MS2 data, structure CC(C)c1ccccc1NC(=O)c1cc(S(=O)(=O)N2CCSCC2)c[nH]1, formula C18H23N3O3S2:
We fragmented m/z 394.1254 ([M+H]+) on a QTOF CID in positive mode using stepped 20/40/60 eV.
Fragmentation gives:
strong (>30%): 93.058 [C6H7N+] 104.054 [C4H10NS+] 120.082 [C8H10N+] 135.105 [C9H13N+] 166.000 [C4H8NO2S2+] 291.081 [C14H15N2O3S+] 394.126 [C18H24N3O3S2+]
medium (5-30%): 94.030 [C5H4NO+] 102.038 [C4H8NS+] 120.046 [C7H6NO+] 133.089 [C9H11N+] 134.097 [C9H12N+] 155.976 [C5H2NO3S+] 185.072 [C11H9N2O+] 212.095 [C13H12N2O+] 227.119 [C14H15N2O+] 233.042 249.034 [C11H9N2O3S+] 259.022 352.080 [C15H18N3O3S2+]
